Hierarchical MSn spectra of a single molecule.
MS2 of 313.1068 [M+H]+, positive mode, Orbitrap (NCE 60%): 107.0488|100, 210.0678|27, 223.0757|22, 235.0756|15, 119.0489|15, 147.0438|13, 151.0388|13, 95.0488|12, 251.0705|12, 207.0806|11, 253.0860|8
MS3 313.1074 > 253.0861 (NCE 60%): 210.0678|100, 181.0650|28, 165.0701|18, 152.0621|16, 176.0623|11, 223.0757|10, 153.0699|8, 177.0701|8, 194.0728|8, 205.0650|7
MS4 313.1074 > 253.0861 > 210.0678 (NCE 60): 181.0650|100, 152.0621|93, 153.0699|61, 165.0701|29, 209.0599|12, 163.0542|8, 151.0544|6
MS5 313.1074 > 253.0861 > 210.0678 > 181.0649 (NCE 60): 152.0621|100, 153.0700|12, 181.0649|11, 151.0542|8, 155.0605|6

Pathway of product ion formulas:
C18H17O5+ -(C2H4O2)-> C16H13O3+ -(C2H3O)-> C14H10O2+ -(CHO)-> C13H9O+
Formula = C18H16O5
Class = Phenols / Methoxyphenols
Name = Puerol B
Smiles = c1cc(OC)cc(O)c1C1=CC(=O)OC1Cc1ccc(O)cc1
